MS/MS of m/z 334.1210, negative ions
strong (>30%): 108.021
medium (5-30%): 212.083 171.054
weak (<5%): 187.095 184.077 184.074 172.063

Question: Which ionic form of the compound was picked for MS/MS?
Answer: [M-H]-
Question: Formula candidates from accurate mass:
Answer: C7H17F4N9S (+5.7 ppm), C16H21N3O3S (-6.2 ppm), C16H18F5NO (-7.7 ppm); 58 CHNOPSFCl formulas within 10 ppm
Question: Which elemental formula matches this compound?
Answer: C16H21N3O3S
Question: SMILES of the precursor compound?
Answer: CC(C)c1ccc(C(=O)Nc2ccn(CCS(C)(=O)=O)n2)cc1
Question: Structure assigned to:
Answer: N-[1-(2-methanesulfonylethyl)-1H-pyrazol-3-yl]-4-(propan-2-yl)benzamide
Question: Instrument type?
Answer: Bruker timsTOF Pro 2
Question: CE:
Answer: 60 eV
Question: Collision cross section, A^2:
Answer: 190.3
